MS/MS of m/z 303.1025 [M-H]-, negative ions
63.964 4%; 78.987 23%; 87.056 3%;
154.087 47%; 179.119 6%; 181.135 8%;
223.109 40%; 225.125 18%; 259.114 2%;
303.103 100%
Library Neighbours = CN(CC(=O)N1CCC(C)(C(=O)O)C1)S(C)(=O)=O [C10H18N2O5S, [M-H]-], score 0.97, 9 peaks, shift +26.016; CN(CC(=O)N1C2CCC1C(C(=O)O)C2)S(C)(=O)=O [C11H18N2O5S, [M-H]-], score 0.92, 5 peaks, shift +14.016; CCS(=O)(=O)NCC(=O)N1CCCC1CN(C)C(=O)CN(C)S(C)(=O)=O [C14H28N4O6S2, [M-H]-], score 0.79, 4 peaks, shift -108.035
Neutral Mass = 304.1093
Formula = C12H20N2O5S
Groups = carboxylic acid, amide, sulfonamide, pyrrolidine
Name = (3aS,6aR)-2-[2-(N-methylmethanesulfonamido)acetyl]-octahydrocyclopenta[c]pyrrole-3a-carboxylic acid
Smiles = CN(CC(=O)N1CC2CCCC2(C(=O)O)C1)S(C)(=O)=O
Instrument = Bruker timsTOF Pro 2
Collision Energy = 20/40/60 eV combined
Ccs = 169.6
